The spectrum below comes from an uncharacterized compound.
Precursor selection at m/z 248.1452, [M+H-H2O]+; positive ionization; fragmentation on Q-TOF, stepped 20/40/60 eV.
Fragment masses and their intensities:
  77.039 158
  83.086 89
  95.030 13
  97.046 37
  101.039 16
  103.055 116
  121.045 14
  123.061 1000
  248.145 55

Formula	C15H20FNO2
Smiles	Cc1cc(CNC(=O)CC(C)(O)C2CC2)ccc1F
